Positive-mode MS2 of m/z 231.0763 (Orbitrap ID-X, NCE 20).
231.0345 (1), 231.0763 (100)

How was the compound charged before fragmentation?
[M+H]+
Monoisotopic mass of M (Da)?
230.0691
MolecularFormula:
C12H10N2O3
